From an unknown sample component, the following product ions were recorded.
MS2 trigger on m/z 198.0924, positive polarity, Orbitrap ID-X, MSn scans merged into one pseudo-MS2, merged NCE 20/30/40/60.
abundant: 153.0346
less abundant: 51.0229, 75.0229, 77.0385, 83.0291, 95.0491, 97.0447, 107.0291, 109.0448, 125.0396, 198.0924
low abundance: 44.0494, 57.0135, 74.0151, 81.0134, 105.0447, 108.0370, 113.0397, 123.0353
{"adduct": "[M+H]+", "precursor_ion": "C10H13FNO2+", "formula": "C10H12FNO2", "rdbe": "5", "smiles": "CN(C)Cc1cc(C(=O)O)ccc1F"}
